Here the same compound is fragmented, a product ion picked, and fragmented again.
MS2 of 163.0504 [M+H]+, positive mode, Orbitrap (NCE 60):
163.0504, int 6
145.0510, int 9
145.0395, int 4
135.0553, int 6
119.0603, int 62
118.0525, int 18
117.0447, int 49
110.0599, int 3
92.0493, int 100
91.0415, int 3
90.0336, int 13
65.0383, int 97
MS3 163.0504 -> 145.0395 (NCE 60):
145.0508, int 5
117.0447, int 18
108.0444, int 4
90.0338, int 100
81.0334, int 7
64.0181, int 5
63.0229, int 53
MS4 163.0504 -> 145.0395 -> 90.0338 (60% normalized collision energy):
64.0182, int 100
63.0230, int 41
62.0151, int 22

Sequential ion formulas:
C8H7N2O2+ -(H2O)-> C8H5N2O+ -(C2HNO)-> C6H4N+
{"formula": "C8H6N2O2", "smiles": "O=C(O)c1ccc2nc[nH]c2c1"}
